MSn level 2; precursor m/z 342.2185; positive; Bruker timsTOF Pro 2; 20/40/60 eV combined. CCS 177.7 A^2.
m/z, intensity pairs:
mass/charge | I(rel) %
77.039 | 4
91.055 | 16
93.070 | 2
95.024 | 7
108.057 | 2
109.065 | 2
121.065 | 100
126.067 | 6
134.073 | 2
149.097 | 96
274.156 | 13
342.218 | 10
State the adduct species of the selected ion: [M+H]+
Possible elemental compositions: C13H27N9S (+0.6 ppm), C20H27N3O2 (+2.6 ppm), C13H24FN9O (+7.1 ppm), C25H27N (-9.2 ppm); 29 CHNOPSFCl formulas within 10 ppm
Molecular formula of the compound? C20H27N3O2
What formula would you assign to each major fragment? 274.156 C15H20N3O2+; 149.097 C10H13O+; 121.065 C8H9O+; 95.024 C4H3N2O+; 91.055 C7H7+
Is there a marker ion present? 121.065 = methoxybenzyl; 91.055 = benzyl/tropylium; 77.039 = phenyl
Structure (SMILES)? COc1ccc(CC(C)N(C)C(=O)c2ccnn2C2CCCC2)cc1
Chemical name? 1-cyclopentyl-N-[1-(4-methoxyphenyl)propan-2-yl]-N-methyl-1H-pyrazole-5-carboxamide
